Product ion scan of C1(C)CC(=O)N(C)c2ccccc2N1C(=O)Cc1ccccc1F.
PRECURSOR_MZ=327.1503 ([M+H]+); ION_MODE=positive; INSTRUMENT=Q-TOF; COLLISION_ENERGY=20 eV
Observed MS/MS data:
strong (>30%): 191.118
medium (5-30%): 109.045 [C7H6F+] 149.108 [C9H13N2+] 173.108 [C11H13N2+] 241.114 [C15H14FN2+] 259.125 [C15H16FN2O+] 327.150 [C19H20FN2O2+]
weak (<5%): 123.092 133.076 [C8H9N2+]
Collision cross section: 171.1
